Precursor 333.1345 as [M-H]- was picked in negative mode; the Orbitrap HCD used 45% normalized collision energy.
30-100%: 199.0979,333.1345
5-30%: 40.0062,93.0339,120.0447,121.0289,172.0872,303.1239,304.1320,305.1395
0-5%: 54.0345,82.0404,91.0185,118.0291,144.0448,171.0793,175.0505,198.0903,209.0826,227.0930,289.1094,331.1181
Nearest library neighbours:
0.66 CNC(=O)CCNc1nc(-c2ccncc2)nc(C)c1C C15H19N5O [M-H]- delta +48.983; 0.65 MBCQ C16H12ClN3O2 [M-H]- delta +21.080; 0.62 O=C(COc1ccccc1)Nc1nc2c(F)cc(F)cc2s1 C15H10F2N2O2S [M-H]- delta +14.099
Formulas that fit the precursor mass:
C9H16F2N10O2 (-2.4 ppm), C19H18N4O2 (-3.6 ppm), C12H23F4N2O2P (-4.6 ppm); 30 CHNOPSFCl formulas within 5 ppm
Composition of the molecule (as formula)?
C19H18N4O2
Total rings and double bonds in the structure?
13
Groups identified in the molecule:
benzene ring
Identify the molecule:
N-[(2H-1,3-BENZODIOXOL-5-YL)METHYL]-6-METHYL-3-(4-METHYLPHENYL)-1,2,4-TRIAZIN-5-AMINE
Translate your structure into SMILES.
Cc1ccc(-c2nnc(C)c(NCc3ccc4c(c3)OCO4)n2)cc1
